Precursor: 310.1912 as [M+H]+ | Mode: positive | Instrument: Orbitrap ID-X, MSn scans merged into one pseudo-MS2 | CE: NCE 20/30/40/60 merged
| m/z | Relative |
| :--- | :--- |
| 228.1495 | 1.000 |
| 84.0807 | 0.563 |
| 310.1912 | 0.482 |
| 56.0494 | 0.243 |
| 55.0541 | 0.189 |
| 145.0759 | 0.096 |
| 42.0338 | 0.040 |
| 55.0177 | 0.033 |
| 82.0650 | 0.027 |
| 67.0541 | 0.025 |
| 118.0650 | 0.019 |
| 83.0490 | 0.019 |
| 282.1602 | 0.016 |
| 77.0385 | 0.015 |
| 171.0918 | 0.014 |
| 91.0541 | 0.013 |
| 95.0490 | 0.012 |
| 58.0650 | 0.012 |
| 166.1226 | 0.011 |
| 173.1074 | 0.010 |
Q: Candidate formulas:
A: C19H23N3O (-0.6 ppm), C9H21F2N9O (+0.7 ppm), C11H25ClFN7 (-1.5 ppm), C14H23F4N3 (+3.6 ppm); 7 CHNOPSFCl formulas within 5 ppm
Q: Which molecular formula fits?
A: C19H23N3O
Q: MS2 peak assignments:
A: 228.1495 C14H18N3+; 145.0759 C9H9N2+; 84.0807 C5H10N+; 56.0494 C3H6N+; 55.0541 C4H7+
Q: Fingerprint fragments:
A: 84.0807 = tetrahydropyridinium (piperidine type)
Q: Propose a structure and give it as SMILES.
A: O=C(C1CCC1)N1CCC(c2cnn(-c3ccccc3)c2)CC1
Q: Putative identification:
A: 1-CYCLOBUTANECARBONYL-4-(1-PHENYL-1H-PYRAZOL-4-YL)PIPERIDINE
